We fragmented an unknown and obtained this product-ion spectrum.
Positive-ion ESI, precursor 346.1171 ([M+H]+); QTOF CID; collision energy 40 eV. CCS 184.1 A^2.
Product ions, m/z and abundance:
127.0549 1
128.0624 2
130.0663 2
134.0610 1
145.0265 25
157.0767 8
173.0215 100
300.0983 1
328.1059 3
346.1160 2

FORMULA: C18H14F3N3O
NAME: N-(3-methyl-5-phenyl-1H-pyrazol-4-yl)-3-(trifluoromethyl)benzamide
SMILES: Cc1n[nH]c(-c2ccccc2)c1NC(=O)c1cccc(C(F)(F)F)c1
